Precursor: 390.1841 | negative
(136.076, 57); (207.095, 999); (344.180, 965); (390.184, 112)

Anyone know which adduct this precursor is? [M+HCOO]-
Empirical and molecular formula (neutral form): C19H24FN3O2
Detected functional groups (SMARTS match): lactam, urea, benzene ring, aryl fluoride
Candidate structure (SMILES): CC1CC1N1CC(NC(=O)NC2(c3cccc(F)c3)CCC2)CC1=O
MS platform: Bruker timsTOF Pro 2
Collision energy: 20 eV
Collision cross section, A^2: 198.5
